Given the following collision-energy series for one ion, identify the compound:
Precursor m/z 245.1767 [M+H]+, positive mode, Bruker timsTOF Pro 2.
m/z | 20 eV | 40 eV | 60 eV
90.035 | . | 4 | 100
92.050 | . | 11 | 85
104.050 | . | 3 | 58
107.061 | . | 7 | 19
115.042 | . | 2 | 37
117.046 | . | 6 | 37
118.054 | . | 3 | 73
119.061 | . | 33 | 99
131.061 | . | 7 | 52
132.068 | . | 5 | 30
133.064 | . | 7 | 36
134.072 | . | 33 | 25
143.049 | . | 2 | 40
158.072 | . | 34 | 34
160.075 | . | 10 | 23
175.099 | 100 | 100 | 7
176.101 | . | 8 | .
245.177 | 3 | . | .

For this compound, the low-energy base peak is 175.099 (C9H11N4+) and the high-energy base peak is 90.035 (C6H4N+).
Question: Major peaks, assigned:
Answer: 175.099 C9H11N4+, 160.075 C8H8N4+, 158.072 C9H8N3+, 143.049 C8H5N3+, 92.050 C6H6N+, 90.035 C6H4N+
Question: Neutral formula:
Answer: C14H20N4
Question: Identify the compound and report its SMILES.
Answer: CCC(CC)Nc1cccc(-c2ncn(C)n2)c1
